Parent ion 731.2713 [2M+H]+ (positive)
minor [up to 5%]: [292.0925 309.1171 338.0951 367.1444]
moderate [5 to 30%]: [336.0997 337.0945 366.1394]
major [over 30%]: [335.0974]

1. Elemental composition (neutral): C16H20FN5O2S
2. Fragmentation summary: 366.1394 C16H21FN5O2S+, 335.0974 C15H16FN4O2S+
3. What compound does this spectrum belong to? 1-(2-{[5-(2-fluorophenyl)-4-(2-methylpropyl)-4H-1,2,4-triazol-3-yl]sulfanyl}acetyl)-3-methylurea
4. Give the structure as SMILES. CNC(=O)NC(=O)CSc1nnc(-c2ccccc2F)n1CC(C)C
5. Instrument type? Bruker timsTOF Pro 2
6. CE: 40 eV
7. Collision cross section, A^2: 254.7
